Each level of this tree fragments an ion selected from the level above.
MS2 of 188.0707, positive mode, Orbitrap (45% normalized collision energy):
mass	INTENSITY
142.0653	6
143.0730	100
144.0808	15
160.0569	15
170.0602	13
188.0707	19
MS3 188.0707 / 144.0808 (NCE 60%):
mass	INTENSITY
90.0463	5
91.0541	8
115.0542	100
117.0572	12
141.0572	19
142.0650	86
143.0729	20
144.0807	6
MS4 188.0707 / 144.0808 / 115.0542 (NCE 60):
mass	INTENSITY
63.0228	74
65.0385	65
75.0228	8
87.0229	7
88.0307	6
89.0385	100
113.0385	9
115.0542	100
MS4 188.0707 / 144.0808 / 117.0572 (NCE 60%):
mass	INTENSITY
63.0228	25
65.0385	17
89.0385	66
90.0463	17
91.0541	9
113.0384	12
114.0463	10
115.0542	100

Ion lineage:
C11H10NO2+, minus CO2 gives C10H10N+, minus CH3N gives C9H7+
C11H10NO2+, minus CO2 gives C10H10N+, minus C2H3 gives C8H7N+
1. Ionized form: [M+H]+
2. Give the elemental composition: C11H9NO2
3. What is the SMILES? O=C(O)Cc1ccc2cnccc2c1
4. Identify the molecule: 2-(isoquinolin-6-yl)acetic acid
